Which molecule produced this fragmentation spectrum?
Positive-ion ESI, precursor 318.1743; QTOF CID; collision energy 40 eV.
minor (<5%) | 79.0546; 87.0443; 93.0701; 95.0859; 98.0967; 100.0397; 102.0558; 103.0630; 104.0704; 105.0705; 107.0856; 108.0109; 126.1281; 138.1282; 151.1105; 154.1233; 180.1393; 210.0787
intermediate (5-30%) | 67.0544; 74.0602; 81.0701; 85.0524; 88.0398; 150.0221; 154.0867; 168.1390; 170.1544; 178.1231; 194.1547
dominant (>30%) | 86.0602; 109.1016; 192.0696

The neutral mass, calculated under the [M+H]+ assumption, is 318.1743 - 1.0073 = 317.1670 Da.
Of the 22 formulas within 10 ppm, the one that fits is C15H27NO4S (+3.0 ppm, RDBE 3).
Here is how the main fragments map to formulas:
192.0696 C7H14NO3S+, loss of C8H14O
170.1544 C10H20NO+, loss of C5H8O3S
168.1390 C10H18NO+, loss of C5H10O3S
150.0221 C4H8NO3S+, loss of C11H20O
109.1016 C8H13+, loss of C7H15NO4S
86.0602 C4H8NO+, loss of C11H20O3S
81.0701 C6H9+, loss of C9H19NO4S
Final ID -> C1CCCCCC12CN(C(=O)CS(=O)(=O)C(C)C)CCO2 | C15H27NO4S
